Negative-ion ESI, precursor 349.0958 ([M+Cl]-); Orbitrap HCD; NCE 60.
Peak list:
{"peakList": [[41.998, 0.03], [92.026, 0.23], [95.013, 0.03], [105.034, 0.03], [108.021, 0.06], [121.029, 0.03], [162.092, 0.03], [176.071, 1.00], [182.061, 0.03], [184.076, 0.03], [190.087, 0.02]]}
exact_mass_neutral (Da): 314.1267. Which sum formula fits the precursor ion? C17H18ClN2O4-. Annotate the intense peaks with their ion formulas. 176.071 C10H10NO2-; 105.034 C7H5O-. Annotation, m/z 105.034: C7H5O-. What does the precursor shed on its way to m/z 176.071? C7H8ClNO2. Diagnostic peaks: 41.998 = cyanate. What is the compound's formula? C17H18N2O4. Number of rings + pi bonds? 10. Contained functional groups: carboxylic acid, amide, benzene ring, pyridine. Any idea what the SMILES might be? CC(C)(NC(=O)c1cccc(OCc2cccnc2)c1)C(=O)O.
